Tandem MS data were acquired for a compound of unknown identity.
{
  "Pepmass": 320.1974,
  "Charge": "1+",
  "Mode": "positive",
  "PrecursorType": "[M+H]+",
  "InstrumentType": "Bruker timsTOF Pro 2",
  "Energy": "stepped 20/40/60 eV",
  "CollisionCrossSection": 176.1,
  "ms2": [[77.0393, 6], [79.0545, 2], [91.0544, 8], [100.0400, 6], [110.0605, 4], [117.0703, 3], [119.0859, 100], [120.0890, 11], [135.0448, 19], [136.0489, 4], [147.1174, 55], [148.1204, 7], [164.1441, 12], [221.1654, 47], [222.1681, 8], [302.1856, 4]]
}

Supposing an [M+H]+ ion, M works out to 320.1974 - 1.0073 = 319.1901 Da.
Against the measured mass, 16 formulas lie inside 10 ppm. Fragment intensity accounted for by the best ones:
C17H25N3O3 +1.7 ppm, 92%
C11H26N7O2P +4.9 ppm, 91%
C10H22FN9O2 +6.5 ppm, 91%
C12H23F2N7O -9.7 ppm, 88%
Fragment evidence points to C17H25N3O3; deviation +1.7 ppm, 7 rings plus double bonds.
Subformula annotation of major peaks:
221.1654 C13H21N2O+, loss of C4H5NO2
164.1441 C11H18N+, loss of C6H8N2O3
147.1174 C11H15+, loss of C6H11N3O3
119.0859 C9H11+, loss of C8H15N3O3
91.0544 C7H7+, loss of C10H19N3O3; benzyl/tropylium
Formula C17H25N3O3 - structure CC(=O)NCC(=O)NCC(=O)NC(C)Cc1ccc(C)cc1C.
